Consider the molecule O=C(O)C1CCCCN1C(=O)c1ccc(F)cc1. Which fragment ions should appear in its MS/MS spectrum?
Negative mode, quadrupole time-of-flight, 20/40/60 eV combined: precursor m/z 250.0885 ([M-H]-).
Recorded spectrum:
{"peaks": {"204.083": [100, "C12H11FNO-"],"250.089": [66, "C13H13FNO3-"],"206.099": [51, "C12H13FNO-"],"95.030": [44, "C6H4F-"],"110.061": [28, "C6H8NO-"],"202.068": [13, "C12H9FNO-"],"175.044": [9, "C10H6FNO-"],"162.036": [8, "C9H5FNO-"],"108.045": [4, "C6H6NO-"],"150.036": [3, "C8H5FNO-"],"184.077": [2, "C12H10NO-"],"176.088": [2, "C11H11FN-"]}}
